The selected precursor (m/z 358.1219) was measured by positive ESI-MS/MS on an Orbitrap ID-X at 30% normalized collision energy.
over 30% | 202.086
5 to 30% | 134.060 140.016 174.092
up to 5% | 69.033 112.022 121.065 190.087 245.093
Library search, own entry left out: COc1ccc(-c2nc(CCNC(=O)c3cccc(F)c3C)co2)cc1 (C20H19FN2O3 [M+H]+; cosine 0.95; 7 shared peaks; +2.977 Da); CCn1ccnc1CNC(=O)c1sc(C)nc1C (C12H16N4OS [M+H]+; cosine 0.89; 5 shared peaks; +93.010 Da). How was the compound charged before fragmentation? [M+H]+. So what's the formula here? C18H19N3O3S. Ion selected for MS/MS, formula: C18H20N3O3S+. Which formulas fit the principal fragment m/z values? 202.086 C12H12NO2+, 174.092 C11H12NO+, 140.016 C6H6NOS+. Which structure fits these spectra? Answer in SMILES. COc1ccc(-c2nc(CCNC(=O)c3sc(C)nc3C)co2)cc1.
